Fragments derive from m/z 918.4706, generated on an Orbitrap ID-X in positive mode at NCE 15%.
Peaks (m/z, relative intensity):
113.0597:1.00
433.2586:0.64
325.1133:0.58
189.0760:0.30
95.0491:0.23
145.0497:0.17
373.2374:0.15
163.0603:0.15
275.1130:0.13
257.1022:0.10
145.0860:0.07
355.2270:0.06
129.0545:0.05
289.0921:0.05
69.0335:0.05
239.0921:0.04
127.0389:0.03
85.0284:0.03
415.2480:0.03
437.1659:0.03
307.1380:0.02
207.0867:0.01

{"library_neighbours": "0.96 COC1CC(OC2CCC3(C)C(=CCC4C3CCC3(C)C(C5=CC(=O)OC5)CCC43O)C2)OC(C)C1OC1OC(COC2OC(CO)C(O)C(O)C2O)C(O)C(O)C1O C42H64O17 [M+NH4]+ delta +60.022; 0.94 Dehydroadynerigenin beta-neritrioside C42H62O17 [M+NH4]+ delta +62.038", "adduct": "[M+NH4]+", "formula": "C44H68O19", "fragments": "433.2586 C25H37O6+; 325.1133 C12H21O10+; 189.0760 C8H13O5+", "np_class": "Terpenoids > Steroids > Cardenolides", "groups": "ester, lactone, alcohol, methoxy, glycoside, steroid-type tetracycle", "smiles": "COC1CC(OC2CCC3(C)C(CCC4C3CCC3(C)C(C5=CC(=O)OC5)C(OC(C)=O)CC43O)C2)OC(C)C1OC1OC(COC2OC(CO)C(O)C(O)C2O)C(O)C(O)C1O", "name": "challenge-055", "main_genus": "Nerium"}
